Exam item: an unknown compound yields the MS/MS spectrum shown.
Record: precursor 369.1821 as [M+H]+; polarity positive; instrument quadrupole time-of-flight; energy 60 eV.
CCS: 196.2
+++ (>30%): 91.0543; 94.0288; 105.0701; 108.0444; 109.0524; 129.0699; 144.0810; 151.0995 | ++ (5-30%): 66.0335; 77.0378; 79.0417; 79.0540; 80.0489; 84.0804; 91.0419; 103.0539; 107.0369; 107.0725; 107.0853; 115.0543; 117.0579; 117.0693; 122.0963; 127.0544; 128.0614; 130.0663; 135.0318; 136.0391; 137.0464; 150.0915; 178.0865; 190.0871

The [M+H]+ assignment implies a neutral mass of 369.1821 - 1.0073 = 368.1748 Da.
With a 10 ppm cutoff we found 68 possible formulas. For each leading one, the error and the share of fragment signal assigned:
C18H25FN2O5 +0.2 ppm, 100%
C14H24N8O2S +1.4 ppm, 100%
C21H24N2O4 +3.3 ppm, 100%
Tied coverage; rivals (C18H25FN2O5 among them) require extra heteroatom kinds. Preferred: C21H24N2O4, +3.3 ppm, RDBE 11.
Consistent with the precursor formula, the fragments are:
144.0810 C10H10N+, loss of C11H15NO4
109.0524 C6H7NO+, loss of C15H18NO3
108.0444 C6H6NO+, loss of C15H19NO3
94.0288 C5H4NO+, loss of C16H21NO3
91.0543 C7H7+, loss of C14H18N2O4; benzyl/tropylium
Confirmed: C(C)(C)Cc1cc(C(=O)N2CC(C(=O)O)C(c3ccccc3)C2)cc(O)n1 (C21H24N2O4).
